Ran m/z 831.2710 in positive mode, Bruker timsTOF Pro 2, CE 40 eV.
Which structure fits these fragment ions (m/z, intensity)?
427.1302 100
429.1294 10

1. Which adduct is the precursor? [2M+Na]+
2. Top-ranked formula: C20H24N2O5S
